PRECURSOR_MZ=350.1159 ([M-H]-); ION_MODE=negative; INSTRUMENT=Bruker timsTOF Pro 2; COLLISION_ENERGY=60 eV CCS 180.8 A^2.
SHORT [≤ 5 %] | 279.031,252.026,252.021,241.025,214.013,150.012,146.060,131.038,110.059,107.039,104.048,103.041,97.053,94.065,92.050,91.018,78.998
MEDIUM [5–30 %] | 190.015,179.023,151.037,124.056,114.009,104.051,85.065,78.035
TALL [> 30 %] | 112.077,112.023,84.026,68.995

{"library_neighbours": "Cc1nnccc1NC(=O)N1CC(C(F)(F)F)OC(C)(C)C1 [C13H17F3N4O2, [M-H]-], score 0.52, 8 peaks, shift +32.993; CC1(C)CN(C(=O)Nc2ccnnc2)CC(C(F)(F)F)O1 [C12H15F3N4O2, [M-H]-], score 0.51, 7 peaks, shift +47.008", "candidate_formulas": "C14H20F3N3O2S (+1.0 ppm), C19H23ClFNS (+2.3 ppm), C15H21F3NO3P (+5.9 ppm), C13H18N7O3P (+6.6 ppm), C8H23ClFN7O3S (-6.8 ppm); 77 CHNOPSFCl formulas within 10 ppm", "formula": "C14H20F3N3O2S", "fragments": "241.025 C10H7F2N2OS-; 112.077 C6H10NO-; 112.023 C5H6NS-; 97.053 C5H7NO-; 92.050 C6H6N-; 85.065 C5H9O-; 78.035 C5H4N-; 68.995 CF3-", "groups": "urea; morpholine; thiazole; trifluoromethyl", "smiles": "C1N(C(=O)NCc2ncc(CC)s2)CC(C(F)(F)F)OC1(C)C"}
